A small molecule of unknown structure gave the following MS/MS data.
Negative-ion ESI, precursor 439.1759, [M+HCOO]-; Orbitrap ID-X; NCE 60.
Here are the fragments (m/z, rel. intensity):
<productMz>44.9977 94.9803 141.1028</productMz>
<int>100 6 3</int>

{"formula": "C19H27ClN4O3", "smiles": "COc1ccc(Cl)cc1N1CCC(NC(=O)N2CCC(CC(N)=O)CC2)C1"}
